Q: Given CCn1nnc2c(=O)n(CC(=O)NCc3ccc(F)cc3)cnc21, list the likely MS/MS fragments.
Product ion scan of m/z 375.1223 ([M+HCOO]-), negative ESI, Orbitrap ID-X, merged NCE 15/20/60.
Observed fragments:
mz,intensity,formula
329.1164,100,C15H14FN6O2-
164.0570,13,C6H6N5O-
120.0199,9,
94.0404,8,
136.0509,7,
107.0119,7,
178.0726,7,C7H8N5O-
122.0717,6,
